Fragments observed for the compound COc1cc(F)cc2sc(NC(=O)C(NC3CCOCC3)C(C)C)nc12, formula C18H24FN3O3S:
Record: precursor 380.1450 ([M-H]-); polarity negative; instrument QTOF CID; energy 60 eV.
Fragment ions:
ProductMz | relative abundance
126.9653 | 5
152.9922 | 3
153.9765 | 19
155.9925 | 5
156.9997 | 3
166.9853 | 5
180.9878 | 59
181.9961 | 51
197.0192 | 18
208.9830 | 100
252.0249 | 3
CCS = 195.0
